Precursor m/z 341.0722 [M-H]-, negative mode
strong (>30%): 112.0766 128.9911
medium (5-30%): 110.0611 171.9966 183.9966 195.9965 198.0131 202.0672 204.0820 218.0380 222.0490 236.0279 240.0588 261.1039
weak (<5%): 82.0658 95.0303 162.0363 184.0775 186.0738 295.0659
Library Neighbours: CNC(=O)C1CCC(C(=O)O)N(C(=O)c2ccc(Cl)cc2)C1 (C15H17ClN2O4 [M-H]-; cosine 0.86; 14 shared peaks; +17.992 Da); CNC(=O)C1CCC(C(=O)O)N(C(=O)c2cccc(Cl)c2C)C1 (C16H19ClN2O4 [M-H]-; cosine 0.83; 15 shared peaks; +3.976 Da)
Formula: C15H16ClFN2O4
Smiles: CNC(=O)C1CCC(C(=O)O)N(C(=O)c2ccc(F)c(Cl)c2)C1
Name: (2S,5S)-1-(3-chloro-4-fluorobenzoyl)-5-(methylcarbamoyl)piperidine-2-carboxylic acid
Instrument: Bruker timsTOF Pro 2
Collision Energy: 40 eV
Ccs: 176.4
